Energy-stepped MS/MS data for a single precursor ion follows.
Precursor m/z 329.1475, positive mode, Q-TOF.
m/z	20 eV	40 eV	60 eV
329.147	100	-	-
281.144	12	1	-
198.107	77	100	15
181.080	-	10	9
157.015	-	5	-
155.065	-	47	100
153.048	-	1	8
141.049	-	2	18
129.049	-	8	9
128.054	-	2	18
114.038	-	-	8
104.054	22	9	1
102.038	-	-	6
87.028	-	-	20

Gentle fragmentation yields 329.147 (C14H25N4OS2+) as the main ion, while stronger fragmentation makes 155.065 (C7H11N2S+) the main ion.
Question: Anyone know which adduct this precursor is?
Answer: [M+H]+
Question: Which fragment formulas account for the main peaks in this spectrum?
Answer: 281.144 C13H21N4OS+, 198.107 C9H16N3S+, 181.080 C9H13N2S+, 155.065 C7H11N2S+, 141.049 C6H9N2S+, 128.054 C6H10NS+, 104.054 C4H10NS+, 87.028 C4H7S+
Question: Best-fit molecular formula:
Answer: C14H24N4OS2
Question: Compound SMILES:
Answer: C1CN(C(=O)C(N)CCSC)CCN1c1nc(C)c(C)s1
